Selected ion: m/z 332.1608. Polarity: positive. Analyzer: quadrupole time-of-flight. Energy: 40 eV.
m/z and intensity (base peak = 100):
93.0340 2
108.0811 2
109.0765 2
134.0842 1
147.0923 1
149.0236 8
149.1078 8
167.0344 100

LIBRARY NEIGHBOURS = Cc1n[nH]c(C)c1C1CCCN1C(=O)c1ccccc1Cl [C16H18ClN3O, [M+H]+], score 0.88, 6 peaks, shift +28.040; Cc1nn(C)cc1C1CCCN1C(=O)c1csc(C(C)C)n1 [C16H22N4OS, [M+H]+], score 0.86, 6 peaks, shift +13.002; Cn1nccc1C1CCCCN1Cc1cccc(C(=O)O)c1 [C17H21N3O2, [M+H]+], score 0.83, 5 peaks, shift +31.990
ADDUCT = [M+H]+
FORMULA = C17H21N3O4
GROUPS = carboxylic acid; amide; pyrrolidine; furan; pyrazole
SMILES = CCc1oc(C(=O)N2CCCC2c2cnn(C)c2C)cc1C(=O)O
